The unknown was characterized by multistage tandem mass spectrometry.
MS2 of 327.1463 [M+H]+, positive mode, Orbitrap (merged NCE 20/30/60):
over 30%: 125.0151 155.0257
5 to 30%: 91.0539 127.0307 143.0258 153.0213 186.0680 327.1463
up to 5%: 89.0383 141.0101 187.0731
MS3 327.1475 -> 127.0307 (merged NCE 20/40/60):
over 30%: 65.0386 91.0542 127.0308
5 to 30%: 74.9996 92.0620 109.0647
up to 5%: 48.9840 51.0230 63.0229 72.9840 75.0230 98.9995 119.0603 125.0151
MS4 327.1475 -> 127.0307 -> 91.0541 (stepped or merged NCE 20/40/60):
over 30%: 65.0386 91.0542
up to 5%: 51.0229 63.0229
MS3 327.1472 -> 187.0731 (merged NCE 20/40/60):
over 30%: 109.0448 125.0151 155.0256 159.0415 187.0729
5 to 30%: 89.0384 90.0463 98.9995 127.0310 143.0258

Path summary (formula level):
C16H24ClN2O3+ -(C9H16N2O3)-> C7H8Cl+ -(ClH)-> C7H7+
Neutral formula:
C16H23ClN2O3
Structure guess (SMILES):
COc1ccc(Cl)cc1CN(C)C(=O)NC1CCCOCC1
